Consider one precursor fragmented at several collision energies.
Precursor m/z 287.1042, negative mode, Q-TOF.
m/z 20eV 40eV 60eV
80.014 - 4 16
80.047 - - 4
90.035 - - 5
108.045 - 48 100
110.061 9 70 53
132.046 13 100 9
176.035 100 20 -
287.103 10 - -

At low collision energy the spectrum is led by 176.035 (C9H6NO3-); at high energy, 108.045 (C6H6NO-) takes over.
adduct	[M-H]-
fragments	176.035 C9H6NO3-, 132.046 C8H6NO-, 110.061 C6H8NO-, 108.045 C6H6NO-, 80.014 C4H2NO-
formula	C15H16N2O4
smiles	Cc1ccc(C(=O)O)cc1NC(=O)C1(C#N)CCOCC1
